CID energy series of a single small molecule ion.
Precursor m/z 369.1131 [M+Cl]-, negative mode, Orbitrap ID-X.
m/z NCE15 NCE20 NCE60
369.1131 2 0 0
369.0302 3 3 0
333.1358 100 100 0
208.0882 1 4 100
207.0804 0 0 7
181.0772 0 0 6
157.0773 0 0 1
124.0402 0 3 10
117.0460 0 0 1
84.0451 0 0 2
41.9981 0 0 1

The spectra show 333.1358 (C19H17N4O2-) as the strongest signal at low energy, with 208.0882 (C13H10N3-) taking its place at high energy.
Question: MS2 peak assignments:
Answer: 333.1358 C19H17N4O2-; 208.0882 C13H10N3-
Question: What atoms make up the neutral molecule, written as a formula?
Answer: C19H18N4O2
Question: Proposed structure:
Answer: O=C(CNC(=O)C1CC1)Nc1ccc(-n2cnc3ccccc32)cc1
